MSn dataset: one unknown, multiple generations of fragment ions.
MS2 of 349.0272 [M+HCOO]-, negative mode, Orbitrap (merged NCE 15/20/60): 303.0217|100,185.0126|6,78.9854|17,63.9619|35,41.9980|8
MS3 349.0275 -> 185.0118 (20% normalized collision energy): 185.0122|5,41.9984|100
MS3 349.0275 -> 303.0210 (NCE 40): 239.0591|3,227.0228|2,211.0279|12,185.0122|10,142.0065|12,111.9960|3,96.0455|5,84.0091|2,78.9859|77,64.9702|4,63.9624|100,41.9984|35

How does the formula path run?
C12H14ClN2O6S- -(C5H8O4S)-> C7H6ClN2O2-
C12H14ClN2O6S- -(CH2O2)-> C11H12ClN2O4S-
1. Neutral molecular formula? C11H13ClN2O4S
2. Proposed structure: COc1ncc(C(=O)NC2CCS(=O)(=O)C2)cc1Cl
3. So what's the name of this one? 5-chloro-N-(1,1-dioxo-1lambda6-thiolan-3-yl)-6-methoxypyridine-3-carboxamide
